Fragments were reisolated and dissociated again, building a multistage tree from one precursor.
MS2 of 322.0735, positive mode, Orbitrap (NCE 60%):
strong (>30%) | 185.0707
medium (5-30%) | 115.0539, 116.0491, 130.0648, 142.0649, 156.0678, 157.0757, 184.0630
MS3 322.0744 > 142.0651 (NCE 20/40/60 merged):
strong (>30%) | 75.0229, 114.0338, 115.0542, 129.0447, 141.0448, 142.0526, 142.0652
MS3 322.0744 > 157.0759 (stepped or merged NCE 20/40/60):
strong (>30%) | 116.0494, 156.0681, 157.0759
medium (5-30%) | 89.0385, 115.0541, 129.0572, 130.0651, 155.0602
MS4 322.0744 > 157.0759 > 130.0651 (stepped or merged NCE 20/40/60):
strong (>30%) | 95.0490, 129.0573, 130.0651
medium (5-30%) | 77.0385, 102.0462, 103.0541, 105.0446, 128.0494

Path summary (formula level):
C18H13ClN3O+ -(C8H5ClN2O)-> C10H8N+
Which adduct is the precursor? [M+H]+
What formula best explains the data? C18H12ClN3O
Canonical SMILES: Cc1cc(-c2nnc(-c3cccc(Cl)c3)o2)c2ccccc2n1
